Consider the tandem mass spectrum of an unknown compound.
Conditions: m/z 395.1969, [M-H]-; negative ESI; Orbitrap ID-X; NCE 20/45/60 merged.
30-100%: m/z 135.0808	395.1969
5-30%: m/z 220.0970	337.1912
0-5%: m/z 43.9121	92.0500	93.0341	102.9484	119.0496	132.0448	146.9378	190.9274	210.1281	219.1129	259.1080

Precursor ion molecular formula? C23H27N2O4-
Fragment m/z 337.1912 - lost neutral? C2H2O2
What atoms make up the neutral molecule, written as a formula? C23H28N2O4
Structure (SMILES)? CC(C)c1ccccc1OCC(=O)Nc1ccc(C(=O)NCC2CCCO2)cc1
